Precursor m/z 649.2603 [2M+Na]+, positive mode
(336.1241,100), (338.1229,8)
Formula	C15H23NO4S
Precursor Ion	C30H46N2NaO8S2+
Fragments	336.1241 C15H23NNaO4S+
Instrument	Bruker timsTOF Pro 2
Collision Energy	stepped 20/40/60 eV
Ccs	256.3
